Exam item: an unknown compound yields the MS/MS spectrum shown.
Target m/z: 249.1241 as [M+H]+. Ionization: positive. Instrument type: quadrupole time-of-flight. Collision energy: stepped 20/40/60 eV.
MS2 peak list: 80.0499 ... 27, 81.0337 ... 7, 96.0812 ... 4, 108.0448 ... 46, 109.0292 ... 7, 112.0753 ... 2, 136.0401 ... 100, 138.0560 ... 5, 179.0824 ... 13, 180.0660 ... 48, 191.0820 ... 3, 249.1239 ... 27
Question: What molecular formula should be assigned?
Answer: C13H16N2O3
Question: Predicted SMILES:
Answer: O=C(c1ocnc1C1CC1)N1CCOCC12CC2
Question: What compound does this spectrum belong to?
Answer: 4-(4-cyclopropyl-1,3-oxazole-5-carbonyl)-7-oxa-4-azaspiro[2.5]octane
